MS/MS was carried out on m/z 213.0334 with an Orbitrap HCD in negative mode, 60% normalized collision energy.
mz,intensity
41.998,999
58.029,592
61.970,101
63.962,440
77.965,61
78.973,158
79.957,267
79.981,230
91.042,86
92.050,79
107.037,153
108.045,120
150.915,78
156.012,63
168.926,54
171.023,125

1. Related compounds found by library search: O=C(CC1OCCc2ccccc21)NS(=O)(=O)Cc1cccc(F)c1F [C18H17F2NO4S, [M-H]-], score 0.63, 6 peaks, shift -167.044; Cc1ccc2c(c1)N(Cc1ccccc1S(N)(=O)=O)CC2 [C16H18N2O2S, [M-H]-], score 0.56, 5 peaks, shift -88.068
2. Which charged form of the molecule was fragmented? [M-H]-
3. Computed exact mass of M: 214.0412
4. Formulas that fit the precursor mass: C6H12FO5P (+0.2 ppm), C9H3FN6 (+1.7 ppm), C8H10N2O3S (-2.5 ppm), C5H8F2N2O5 (+2.6 ppm), C10H11ClO3 (+4.7 ppm); 10 CHNOPSFCl formulas within 5 ppm
5. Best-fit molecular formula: C8H10N2O3S
6. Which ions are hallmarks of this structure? 41.998 = cyanate
7. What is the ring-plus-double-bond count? 5
8. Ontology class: Benzene and substituted derivatives / Benzenesulfonamides
9. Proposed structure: Nc1ccc(S(=O)(=O)NC(C)=O)cc1
10. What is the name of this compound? sulfacetamide
